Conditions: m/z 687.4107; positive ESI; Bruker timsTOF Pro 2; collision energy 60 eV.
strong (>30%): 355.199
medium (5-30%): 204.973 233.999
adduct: [2M+Na]+
neutral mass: 332.2100
formula: C19H28N2O3
fragments: 355.199 C19H28N2NaO3+
